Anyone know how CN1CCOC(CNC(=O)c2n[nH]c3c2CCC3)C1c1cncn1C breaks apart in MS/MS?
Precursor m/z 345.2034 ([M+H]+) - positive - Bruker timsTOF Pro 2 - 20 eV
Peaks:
345.204 100
112.076 61
182.130 56
288.145 24
194.130 15
314.161 6
249.135 5
263.151 4
125.072 4
